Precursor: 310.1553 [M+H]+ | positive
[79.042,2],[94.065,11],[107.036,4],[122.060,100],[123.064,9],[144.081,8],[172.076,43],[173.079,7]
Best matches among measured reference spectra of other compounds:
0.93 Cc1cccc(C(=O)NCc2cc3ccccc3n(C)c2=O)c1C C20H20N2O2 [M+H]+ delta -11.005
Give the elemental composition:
C18H19N3O2
How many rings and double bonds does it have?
11
Write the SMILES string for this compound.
CCc1[nH]ccc1C(=O)NCc1cc2ccccc2n(C)c1=O
Instrument:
Bruker timsTOF Pro 2
Energy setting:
40 eV
Collision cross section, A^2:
174.4
